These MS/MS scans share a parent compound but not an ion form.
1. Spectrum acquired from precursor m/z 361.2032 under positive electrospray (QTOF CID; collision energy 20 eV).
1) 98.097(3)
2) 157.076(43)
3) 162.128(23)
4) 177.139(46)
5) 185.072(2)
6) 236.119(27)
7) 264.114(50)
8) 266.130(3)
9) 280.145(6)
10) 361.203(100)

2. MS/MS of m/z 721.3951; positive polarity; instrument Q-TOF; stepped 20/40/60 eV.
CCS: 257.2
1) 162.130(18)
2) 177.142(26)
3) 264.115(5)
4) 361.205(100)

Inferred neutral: 360.1959 from 361.2032 as [M+H]+; 360.1939 from 721.3951 as [2M+H]+
Formula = C22H24N4O
Fragments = from the [2M+H]+ precursor, 361.205 C22H25N4O+; 264.115 C16H14N3O+; 162.130 C11H16N+
Smiles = Cn1cccc1C1CCCCCN1C(=O)c1cnnc(-c2ccccc2)c1
